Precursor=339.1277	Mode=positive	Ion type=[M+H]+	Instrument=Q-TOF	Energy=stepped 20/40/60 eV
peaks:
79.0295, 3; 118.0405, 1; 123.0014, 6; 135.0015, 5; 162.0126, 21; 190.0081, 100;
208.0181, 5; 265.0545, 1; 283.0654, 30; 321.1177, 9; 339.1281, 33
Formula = C18H18N4OS
Smiles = c1cc(C(C)(C)C)ccc1NC(=O)c1csc(-c2cnccn2)n1
